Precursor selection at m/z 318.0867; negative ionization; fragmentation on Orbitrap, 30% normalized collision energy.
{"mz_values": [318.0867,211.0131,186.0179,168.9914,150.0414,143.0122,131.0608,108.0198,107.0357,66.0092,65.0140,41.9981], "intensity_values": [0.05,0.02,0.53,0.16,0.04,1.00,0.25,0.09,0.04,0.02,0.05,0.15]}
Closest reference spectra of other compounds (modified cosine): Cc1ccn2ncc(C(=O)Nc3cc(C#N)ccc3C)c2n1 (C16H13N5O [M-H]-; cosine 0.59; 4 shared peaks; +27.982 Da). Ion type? [M-H]-. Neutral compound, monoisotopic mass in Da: 319.0948. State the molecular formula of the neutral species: C13H14ClN7O. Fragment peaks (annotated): 186.0179 C5H5ClN5O-; 168.9914 C5H2ClN4O-; 143.0122 C4H4ClN4-; 131.0608 C8H7N2-; 41.9981 CNO-. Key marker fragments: 41.9981 = cyanate. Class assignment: Pyrazines. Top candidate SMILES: NC(=NCc1ccccc1)NC(=O)c1nc(Cl)c(N)nc1N. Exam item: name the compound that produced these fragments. Benzamil.
